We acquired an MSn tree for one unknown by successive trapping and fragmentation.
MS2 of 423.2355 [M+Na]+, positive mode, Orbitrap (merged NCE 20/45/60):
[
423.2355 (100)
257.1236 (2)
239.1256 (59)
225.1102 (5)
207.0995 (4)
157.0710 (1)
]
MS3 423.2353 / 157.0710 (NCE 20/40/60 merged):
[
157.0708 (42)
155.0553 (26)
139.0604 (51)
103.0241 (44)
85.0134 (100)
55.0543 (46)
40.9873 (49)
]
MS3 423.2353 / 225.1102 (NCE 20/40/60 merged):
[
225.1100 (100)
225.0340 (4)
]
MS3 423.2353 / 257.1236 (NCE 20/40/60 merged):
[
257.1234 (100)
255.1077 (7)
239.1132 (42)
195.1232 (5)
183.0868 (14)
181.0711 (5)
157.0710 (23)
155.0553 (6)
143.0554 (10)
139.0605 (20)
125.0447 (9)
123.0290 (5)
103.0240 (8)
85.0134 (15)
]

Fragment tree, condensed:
C21H36NaO7+, minus C11H18O3 gives C10H18NaO4+
FORMULA	C21H36O7
NP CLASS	Polyketides; Polyethers; Macrotetrolides
NAME	Bonactin
SMILES	CCC(O)CC1CCC(C(C)C(=O)OC(C)CC2CCC(C(C)C(=O)O)O2)O1
